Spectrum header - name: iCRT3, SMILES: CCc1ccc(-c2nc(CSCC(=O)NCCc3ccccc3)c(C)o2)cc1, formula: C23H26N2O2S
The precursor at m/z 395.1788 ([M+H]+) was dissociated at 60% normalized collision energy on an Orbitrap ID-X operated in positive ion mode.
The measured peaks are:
    43.0178   5 = C2H3O+
    69.0333   2 = C4H5O+
    132.0807   100 = C9H10N+
    200.1074   61 = C13H14NO+
